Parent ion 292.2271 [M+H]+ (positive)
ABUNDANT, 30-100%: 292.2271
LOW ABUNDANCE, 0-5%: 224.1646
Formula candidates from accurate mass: C18H29NO2 (0.0 ppm), C13H30ClN5 (+2.9 ppm), C15H30FNO3 (-3.9 ppm); 4 CHNOPSFCl formulas within 5 ppm. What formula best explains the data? C18H29NO2. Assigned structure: CC(C)(C)c1ccc(OCC(O)CNC2CCCC2)cc1. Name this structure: 1-(4-tert-butylphenoxy)-3-(cyclopentylamino)propan-2-ol. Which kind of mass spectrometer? Orbitrap ID-X. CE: NCE 20.
